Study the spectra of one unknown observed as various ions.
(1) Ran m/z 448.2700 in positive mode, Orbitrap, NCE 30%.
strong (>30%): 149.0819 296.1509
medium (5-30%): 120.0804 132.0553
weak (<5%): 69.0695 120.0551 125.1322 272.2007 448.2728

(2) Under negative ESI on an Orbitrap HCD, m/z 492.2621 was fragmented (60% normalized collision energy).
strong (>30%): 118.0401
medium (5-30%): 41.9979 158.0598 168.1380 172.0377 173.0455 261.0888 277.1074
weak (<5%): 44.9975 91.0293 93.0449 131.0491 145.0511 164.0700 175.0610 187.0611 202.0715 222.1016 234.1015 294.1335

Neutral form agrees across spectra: 447.2627 from 448.2700 as [M+H]+, 447.2639 from 492.2621 as [M+HCOO]-.
Molecular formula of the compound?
C26H33N5O2
Determine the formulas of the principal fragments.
from the [M+H]+ precursor, 296.1509 C16H18N5O+, 149.0819 C7H9N4+, 132.0553 C7H6N3+, 120.0804 C8H10N+
Structure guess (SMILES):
CC(C)C1CCC(C(=O)NC(Cc2ccccc2)C(=O)NCc2nnc3ccccn23)CC1
